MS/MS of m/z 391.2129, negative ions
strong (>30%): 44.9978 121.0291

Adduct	[M-H]-
Formula	C22H32O6
Fragments	121.0291 C7H5O2-, 44.9978 CHO2-
Smiles	C=C1C(O)C(O)C2(CC3C(C)=CCC4C(C)(C(=O)O)CCCC34C)OC2C1O
Name	Epoxyphomalin C
Instrument	Orbitrap ID-X
Collision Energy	60% (normalized)
